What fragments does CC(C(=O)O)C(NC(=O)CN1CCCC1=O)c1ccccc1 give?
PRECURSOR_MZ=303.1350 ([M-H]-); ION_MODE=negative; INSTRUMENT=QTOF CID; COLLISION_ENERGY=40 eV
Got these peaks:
[73.029, 7.8] C3H5O2-
[117.071, 10.0] C9H9-
[141.067, 100.0] C6H9N2O2-
[178.087, 34.2] C10H12NO2-
CCS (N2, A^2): 172.9
